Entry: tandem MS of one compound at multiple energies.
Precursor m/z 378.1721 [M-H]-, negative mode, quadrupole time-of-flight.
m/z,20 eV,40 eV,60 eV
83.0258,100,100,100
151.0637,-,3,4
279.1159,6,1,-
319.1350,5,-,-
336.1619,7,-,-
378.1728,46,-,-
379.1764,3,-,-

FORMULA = C16H25N7O2S
SMILES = CCCCc1nnc(NC(=O)CN2CCN(Cc3noc(C)n3)CC2)s1
